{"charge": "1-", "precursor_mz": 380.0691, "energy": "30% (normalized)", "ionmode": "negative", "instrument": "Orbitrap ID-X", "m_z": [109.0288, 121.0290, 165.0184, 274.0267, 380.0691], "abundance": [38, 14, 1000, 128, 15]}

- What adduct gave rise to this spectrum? [M-H]-
- Anyone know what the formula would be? C21H16ClNO4
- Can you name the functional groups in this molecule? amide; alcohol; benzene ring; aryl chloride
- Elucidated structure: O=C(Nc1ccc(Cl)cc1C(O)c1ccccc1)c1ccc2c(c1)OCO2
